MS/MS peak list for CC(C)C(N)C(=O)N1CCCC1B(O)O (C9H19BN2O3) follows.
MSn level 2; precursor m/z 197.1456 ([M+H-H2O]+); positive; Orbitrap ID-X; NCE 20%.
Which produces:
(70.065,36)
(126.072,100)
(179.135,8)
(197.146,22)
